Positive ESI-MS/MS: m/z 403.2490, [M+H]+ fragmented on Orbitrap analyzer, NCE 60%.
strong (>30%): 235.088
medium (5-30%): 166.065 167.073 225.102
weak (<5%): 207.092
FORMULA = C25H30N4O
GROUPS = amide; secondary amine; benzene ring; piperidine; imidazole
SMILES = Cc1nc2cc(C(=O)N3CCCC(C4CCCNC4)C3)ccc2n1-c1ccccc1
